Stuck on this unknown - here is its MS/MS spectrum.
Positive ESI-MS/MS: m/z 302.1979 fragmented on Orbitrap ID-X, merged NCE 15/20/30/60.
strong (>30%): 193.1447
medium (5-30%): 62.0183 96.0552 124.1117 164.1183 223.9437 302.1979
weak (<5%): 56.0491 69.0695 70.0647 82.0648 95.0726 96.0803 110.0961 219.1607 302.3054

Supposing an [M+H]+ ion, M works out to 302.1979 - 1.0073 = 301.1906 Da.
Candidates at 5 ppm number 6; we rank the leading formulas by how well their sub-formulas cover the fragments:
C16H23N5O +1.2 ppm, 86%
C13H24FN5O2 -2.6 ppm, 86%
C14H28N3O2P -4.3 ppm, 86%
C15H28ClN3O -4.9 ppm, 82%
C8H25ClFN9 +0.3 ppm, 58%
Parsimony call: C16H23N5O (+1.2 ppm, RDBE 8) beats C13H24FN5O2, which covers the fragments equally but needs more heteroatom kinds.
Fragment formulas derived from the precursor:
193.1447 C10H17N4+, loss of C6H7NO
164.1183 C9H14N3+, loss of C7H10N2O
124.1117 C8H14N+, loss of C8H10N4O
96.0803 C6H10N+, loss of C10H14N4O
96.0552 C4H6N3+, loss of C12H18N2O
Structural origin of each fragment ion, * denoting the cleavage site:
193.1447 *CC1CCN(CCn2nccn2)CC1
124.1117 *CCN1CCC(C*)CC1
96.0552 *CCn1nccn1
Confirmed: Cc1cc(OCC2CCN(CCn3nccn3)CC2)ccn1 (C16H23N5O).
